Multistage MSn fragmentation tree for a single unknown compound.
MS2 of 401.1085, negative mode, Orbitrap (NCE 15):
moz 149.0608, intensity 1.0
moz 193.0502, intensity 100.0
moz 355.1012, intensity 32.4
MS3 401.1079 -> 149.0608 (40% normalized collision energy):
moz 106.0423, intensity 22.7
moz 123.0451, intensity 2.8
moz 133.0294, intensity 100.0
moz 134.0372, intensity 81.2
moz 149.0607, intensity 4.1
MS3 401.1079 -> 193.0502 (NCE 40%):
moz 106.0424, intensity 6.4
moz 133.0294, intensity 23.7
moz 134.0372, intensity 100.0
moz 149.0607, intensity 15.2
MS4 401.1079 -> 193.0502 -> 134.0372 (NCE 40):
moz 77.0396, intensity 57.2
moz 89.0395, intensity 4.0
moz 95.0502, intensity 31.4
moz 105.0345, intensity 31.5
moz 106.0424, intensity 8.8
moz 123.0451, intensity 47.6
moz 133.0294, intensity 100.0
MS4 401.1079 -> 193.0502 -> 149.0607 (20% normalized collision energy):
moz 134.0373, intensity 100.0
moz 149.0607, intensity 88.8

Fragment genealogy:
C17H21O11- -(C8H12O9)-> C9H9O2-
C17H21O11- -(C7H12O7)-> C10H9O4- -(C2H3O2)-> C8H6O2-
C17H21O11- -(C7H12O7)-> C10H9O4- -(CO2)-> C9H9O2-
1. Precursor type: [M+HCOO]-
2. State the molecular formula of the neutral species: C16H20O9
3. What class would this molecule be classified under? Carbohydrates and carbohydrate conjugates
4. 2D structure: COc1ccc(C=CC(=O)O)c(OC2OC(CO)C(O)C(O)C2O)c1
5. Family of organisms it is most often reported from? Asteraceae
